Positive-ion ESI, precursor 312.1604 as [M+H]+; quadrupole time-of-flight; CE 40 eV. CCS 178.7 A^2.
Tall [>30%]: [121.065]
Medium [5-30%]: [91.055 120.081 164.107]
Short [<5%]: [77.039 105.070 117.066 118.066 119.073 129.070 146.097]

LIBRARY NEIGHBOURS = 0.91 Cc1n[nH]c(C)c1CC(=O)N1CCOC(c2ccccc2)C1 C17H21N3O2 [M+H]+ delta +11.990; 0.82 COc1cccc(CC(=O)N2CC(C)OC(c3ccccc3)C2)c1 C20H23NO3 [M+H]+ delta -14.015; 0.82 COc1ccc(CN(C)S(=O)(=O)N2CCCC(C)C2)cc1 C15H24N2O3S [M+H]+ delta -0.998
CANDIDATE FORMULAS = C19H21NO3 (+3.1 ppm), C10H26N5O2PS (-4.4 ppm), C12H26FN3OS2 (+9.6 ppm); 27 CHNOPSFCl formulas within 10 ppm
FORMULA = C19H21NO3
DIAGNOSTIC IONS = 121.065 = methoxybenzyl, 91.055 = benzyl/tropylium, 77.039 = phenyl
SMILES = COc1ccc(CC(=O)N2CCOC(c3ccccc3)C2)cc1
